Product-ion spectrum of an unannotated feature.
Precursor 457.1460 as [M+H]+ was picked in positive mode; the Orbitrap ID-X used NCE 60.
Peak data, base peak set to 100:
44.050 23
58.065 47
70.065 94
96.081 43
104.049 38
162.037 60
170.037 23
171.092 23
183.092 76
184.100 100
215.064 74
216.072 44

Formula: C23H25ClN4O2S
Groups: amide; methoxy; tertiary amine; thioether; benzene ring; piperidine; aryl chloride
Smiles: COc1ccc(NC(=O)CSC2=NC3(CCN(C)CC3)N=C2c2ccccc2)cc1Cl
